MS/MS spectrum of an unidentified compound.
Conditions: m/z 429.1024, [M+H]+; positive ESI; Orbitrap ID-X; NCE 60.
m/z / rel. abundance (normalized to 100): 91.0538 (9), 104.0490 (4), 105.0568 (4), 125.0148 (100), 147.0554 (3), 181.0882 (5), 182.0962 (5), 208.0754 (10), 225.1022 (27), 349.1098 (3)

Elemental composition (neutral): C22H21ClN2O3S. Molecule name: N-(2-chlorobenzyl)-4-{[(methylsulfonyl)anilino]methyl}benzamide. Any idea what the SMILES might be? CS(=O)(=O)N(Cc1ccc(C(=O)NCc2ccccc2Cl)cc1)c1ccccc1.
